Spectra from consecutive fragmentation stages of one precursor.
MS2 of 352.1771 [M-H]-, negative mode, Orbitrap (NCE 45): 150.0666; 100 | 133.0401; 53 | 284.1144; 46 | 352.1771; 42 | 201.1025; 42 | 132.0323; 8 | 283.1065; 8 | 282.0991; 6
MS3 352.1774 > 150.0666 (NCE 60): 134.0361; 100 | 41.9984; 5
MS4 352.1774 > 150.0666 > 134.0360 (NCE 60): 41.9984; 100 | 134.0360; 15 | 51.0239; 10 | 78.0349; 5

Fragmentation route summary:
C19H22N5O2- -(C12H14N2O)-> C7H8N3O- -(CH4)-> C6H4N3O-
Question: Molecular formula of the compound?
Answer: C19H23N5O2
Question: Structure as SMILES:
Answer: CC(C)c1cc(NC(=O)c2ccc3c(c2)[nH]c(=O)n3C2CCCC2)n[nH]1
